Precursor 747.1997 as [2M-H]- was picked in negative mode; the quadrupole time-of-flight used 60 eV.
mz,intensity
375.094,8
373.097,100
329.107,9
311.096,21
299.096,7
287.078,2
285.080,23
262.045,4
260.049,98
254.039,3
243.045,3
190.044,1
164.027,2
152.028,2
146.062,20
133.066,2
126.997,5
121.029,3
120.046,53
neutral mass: 374.1033
formula: C19H19ClN2O4
precursor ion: C38H37Cl2N4O8-
rdbe: 11
smiles: O=C(O)c1cccc(C(=O)NCc2cc(Cl)ccc2N2CCOCC2)c1
name: 3-({[5-chloro-2-(morpholin-4-yl)phenyl]methyl}carbamoyl)benzoic acid
